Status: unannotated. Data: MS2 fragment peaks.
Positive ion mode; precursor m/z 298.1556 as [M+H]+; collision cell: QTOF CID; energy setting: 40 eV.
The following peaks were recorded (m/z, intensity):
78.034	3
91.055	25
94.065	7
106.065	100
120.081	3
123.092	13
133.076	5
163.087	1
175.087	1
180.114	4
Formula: C17H19N3O2. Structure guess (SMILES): C(Cc1ccccn1)NC(=O)CNC(=O)Cc1ccccc1.
